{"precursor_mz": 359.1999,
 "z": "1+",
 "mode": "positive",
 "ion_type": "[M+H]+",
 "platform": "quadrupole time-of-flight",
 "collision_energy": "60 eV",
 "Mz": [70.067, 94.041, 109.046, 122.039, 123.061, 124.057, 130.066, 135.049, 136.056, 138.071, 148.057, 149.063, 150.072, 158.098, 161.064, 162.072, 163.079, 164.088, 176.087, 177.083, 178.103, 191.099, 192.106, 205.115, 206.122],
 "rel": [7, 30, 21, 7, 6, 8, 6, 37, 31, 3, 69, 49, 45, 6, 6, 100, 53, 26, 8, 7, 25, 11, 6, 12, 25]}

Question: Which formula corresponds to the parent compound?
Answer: C18H23FN6O
Question: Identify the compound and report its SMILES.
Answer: Fc1ccc(N2CCN(C)CC2)c(C(C)NC(=O)c2nccnc2N)c1
